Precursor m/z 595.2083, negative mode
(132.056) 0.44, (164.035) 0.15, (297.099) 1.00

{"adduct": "[2M-H]-", "formula": "C15H14N4O3", "smiles": "c1cccc2[nH]c(NC(=O)C(C)NC(=O)c3ccoc3)nc12", "instrument": "Bruker timsTOF Pro 2", "collision_energy": "20/40/60 eV combined"}
